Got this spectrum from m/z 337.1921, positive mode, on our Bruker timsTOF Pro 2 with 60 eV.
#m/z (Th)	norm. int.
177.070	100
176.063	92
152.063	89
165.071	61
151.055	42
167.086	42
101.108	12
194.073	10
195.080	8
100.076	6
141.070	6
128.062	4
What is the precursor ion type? [M+H]+
Computed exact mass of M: 336.1838
Which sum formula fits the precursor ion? C21H25N2O2+
Dominant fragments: 194.073 C14H10O+; 177.070 C14H9+; 176.063 C14H8+; 167.086 C13H11+; 165.071 C13H9+; 152.063 C12H8+; 151.055 C12H7+; 101.108 C5H13N2+
Which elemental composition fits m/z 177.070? C14H9+
The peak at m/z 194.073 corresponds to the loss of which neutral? C7H15N2O
Q: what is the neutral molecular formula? C21H24N2O2
Total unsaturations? 11
Which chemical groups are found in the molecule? amide; benzene ring
Structure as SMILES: c12ccccc1c(C1CC1C(=O)N1CCCN(C(C)=O)CC1)ccc2
